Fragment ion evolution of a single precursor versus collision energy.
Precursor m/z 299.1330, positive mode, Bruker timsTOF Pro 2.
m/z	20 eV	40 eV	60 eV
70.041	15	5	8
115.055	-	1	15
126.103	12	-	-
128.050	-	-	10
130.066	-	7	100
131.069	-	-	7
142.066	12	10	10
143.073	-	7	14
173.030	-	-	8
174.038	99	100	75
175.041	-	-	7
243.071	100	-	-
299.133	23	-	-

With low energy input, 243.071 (C12H11N4S+) is the prominent product ion; with high energy input, 130.066 (C9H8N+) is.
Q: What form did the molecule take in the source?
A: [M+H]+
Q: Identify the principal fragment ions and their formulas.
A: 243.071 C12H11N4S+; 174.038 C10H8NS+; 143.073 C10H9N+; 142.066 C10H8N+; 130.066 C9H8N+; 128.050 C9H6N+; 126.103 C6H12N3+; 70.041 C2H4N3+
Q: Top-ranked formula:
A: C16H18N4S
Q: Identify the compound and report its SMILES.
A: CC(C)(C)n1cnnc1SCc1cnc2ccccc2c1
Q: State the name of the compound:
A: 3-{[(4-tert-butyl-4H-1,2,4-triazol-3-yl)sulfanyl]methyl}quinoline
